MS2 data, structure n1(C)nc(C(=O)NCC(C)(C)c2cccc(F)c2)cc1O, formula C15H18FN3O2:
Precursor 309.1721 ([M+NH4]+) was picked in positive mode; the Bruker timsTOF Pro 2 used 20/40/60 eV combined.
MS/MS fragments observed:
low abundance (below 5%)	77.040, 103.055, 115.055, 149.072
less abundant (5-30%)	121.077, 143.074, 166.098
abundant (above 30% of base peak)	144.081, 309.171
CCS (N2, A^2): 174.4
